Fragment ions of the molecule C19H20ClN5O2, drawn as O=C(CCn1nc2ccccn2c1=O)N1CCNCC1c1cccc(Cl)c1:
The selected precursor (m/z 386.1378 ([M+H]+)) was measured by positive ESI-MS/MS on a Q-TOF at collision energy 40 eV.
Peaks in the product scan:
136.0513 [100] C6H6N3O+; 98.0606 [19] C5H8NO+; 190.0617 [14] C9H8N3O2+; 148.0511 [12] C7H6N3O+; 234.0690 [9] C13H13ClNO+; 233.0847 [6] C13H14ClN2+; 251.0954 [4] C13H16ClN2O+; 180.0579 [2] C10H11ClN+; 154.0425 [2] C8H9ClN+; 197.0845 [2] C10H14ClN2+
CCS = 190.8
